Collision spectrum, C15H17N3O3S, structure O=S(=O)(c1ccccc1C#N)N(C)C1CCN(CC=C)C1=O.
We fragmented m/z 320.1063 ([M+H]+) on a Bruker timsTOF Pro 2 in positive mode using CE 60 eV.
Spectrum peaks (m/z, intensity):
|Ion m/z|Intensity|annotation|
|:-:|:-:|:-:|
|68.051|11|C4H6N+|
|70.066|9|C4H8N+|
|80.050|3|C5H6N+|
|82.066|3|C5H8N+|
|84.045|5|C4H6NO+|
|86.061|2|C4H8NO+|
|96.082|46|C6H10N+|
|98.061|7|C5H8NO+|
|102.035|11|C7H4N+|
|110.060|3|C6H8NO+|
|124.076|100|C7H10NO+|
|125.084|13|C7H11NO+|
